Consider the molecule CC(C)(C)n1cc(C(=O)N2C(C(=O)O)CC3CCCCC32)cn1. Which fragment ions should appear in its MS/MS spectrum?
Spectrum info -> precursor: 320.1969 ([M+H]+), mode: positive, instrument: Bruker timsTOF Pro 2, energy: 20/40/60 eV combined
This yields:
95.025 100
124.113 11
151.087 49
274.192 3
320.197 22
CCS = 179.7
